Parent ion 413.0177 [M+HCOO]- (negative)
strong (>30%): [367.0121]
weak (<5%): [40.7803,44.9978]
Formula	C15H17BrN2O2S
Neutral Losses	CH2O2 (formic acid from the adduct) to 367.0121
Smiles	O=C(NCCC(CCO)c1cccs1)c1cncc(Br)c1
Instrument	Orbitrap ID-X
Collision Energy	15% (normalized)
